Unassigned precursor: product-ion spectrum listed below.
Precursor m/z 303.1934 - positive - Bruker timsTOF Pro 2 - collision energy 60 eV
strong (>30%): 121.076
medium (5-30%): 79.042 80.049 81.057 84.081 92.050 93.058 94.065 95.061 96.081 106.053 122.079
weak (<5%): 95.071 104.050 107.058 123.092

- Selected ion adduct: [M+H]+
- Empirical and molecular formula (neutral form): C15H22N6O
- Proposed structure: CC(C)c1nnc(CNC(=O)c2cc(N(C)C)ccn2)n1C
- Which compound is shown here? 4-(dimethylamino)-N-{[4-methyl-5-(propan-2-yl)-4H-1,2,4-triazol-3-yl]methyl}pyridine-2-carboxamide
